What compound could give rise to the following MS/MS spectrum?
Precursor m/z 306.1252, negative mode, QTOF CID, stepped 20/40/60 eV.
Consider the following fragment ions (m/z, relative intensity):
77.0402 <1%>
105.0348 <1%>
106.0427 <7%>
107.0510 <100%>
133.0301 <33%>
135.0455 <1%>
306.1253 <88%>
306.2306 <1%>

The [M-H]- assignment implies a neutral mass of 306.1252 + 1.0073 = 307.1325 Da.
31 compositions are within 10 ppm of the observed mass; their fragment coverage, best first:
C11H17N9S -0.9 ppm, 100%
C18H17N3O2 +1.3 ppm, 100%
C12H23Cl2N5 -1.9 ppm, 100%
Fragment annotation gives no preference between C18H17N3O2 and C11H17N9S; C18H17N3O2 is the formula (+1.3 ppm, RDBE 12).
Product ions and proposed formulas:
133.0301 C8H5O2-, loss of C10H11N3
107.0510 C7H7O-, loss of C11H9N3O
All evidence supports C18H17N3O2 with the connectivity O=C(Cc1ccccc1O)NCc1ccc(-n2cccn2)cc1.
